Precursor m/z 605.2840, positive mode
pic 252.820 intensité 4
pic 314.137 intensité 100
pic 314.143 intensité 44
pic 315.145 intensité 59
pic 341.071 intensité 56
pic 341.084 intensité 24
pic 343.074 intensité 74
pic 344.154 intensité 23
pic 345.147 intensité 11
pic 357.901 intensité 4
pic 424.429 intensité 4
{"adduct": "[2M+Na]+", "formula": "C16H21NO4", "instrument": "Bruker timsTOF Pro 2", "collision_energy": "stepped 20/40 eV", "ccs": "235.9"}
